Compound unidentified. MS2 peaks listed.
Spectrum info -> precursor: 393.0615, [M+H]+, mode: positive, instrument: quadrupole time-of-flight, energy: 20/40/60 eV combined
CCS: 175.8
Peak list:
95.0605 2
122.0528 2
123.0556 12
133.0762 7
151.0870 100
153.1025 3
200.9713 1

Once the [M+H]+ adduct is accounted for, M = 393.0615 - 1.0073 = 392.0542 Da.
Allowing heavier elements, C18H18BrFN2O2 fits at +1.7 ppm (RDBE 10).
Candidate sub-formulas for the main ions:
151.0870 C8H11N2O+, loss of C10H8BrFO
133.0762 C8H9N2+, loss of C10H10BrFO2
123.0556 C6H7N2O+, loss of C12H12BrFO
Substructures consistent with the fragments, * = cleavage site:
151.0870 *N1CCCc2cc[nH]c(=O)c21
ID: CC(CC(=O)N1CCCc2cc[nH]c(=O)c21)c1ccc(F)c(Br)c1  FORMULA: C18H18BrFN2O2
